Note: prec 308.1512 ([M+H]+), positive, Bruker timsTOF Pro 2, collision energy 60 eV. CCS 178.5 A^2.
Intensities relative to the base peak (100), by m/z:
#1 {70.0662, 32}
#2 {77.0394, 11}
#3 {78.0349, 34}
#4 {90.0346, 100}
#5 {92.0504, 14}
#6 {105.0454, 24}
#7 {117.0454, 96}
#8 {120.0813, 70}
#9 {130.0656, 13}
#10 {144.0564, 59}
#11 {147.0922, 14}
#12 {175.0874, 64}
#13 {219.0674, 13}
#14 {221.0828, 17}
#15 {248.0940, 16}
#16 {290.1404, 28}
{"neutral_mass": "307.1433", "precursor_ion": "C17H18N5O+", "fragments": "175.0874 C10H11N2O+; 144.0564 C8H6N3+; 117.0454 C7H5N2+; 90.0346 C6H4N+; 78.0349 C5H4N+", "diagnostic_ions": "70.0662 = pyrrolinium (proline/pyrrolidine immonium)", "formula": "C17H17N5O", "rdbe": "12", "groups": "amide, aniline nitrogen, benzene ring, pyridine, pyrrolidine, imidazole", "smiles": "C(=O)(Nc1cccc2[nH]cnc12)c1ccc(N2CCCC2)nc1"}
